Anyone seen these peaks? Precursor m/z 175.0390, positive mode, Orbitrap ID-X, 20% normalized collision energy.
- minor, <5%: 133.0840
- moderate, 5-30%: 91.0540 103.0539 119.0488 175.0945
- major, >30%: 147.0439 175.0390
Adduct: [M+H-H2O]+
Formula: C10H8O4
Groups: carboxylic acid, alcohol, benzene ring, furan
Smiles: O=C(O)c1oc2ccccc2c1CO
